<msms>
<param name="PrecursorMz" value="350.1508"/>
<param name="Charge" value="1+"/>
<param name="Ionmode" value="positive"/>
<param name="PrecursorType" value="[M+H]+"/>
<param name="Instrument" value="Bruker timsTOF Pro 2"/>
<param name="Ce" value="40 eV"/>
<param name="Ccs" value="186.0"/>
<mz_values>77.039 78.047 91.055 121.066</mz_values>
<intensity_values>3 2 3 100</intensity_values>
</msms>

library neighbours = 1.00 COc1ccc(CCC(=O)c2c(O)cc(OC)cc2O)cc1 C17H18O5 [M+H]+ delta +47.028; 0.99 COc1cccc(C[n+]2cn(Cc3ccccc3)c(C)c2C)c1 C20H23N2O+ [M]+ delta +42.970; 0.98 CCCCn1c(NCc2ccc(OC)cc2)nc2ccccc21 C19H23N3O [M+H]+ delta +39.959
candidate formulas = C20H19N3O3 (+2.5 ppm), C12H23N5O5S (+4.4 ppm), C16H25ClFNO4 (-6.0 ppm), C11H22F3N3O6 (-7.3 ppm), C15H17F2N7O (-7.9 ppm); 65 CHNOPSFCl formulas within 10 ppm
formula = C20H19N3O3
fragments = 121.066 C8H9O+
diagnostic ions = 121.066 = methoxybenzyl, 91.055 = benzyl/tropylium, 77.039 = phenyl
rdbe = 13
smiles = COc1ccc(Cn2ccc(NC(=O)C3COc4ccccc43)n2)cc1
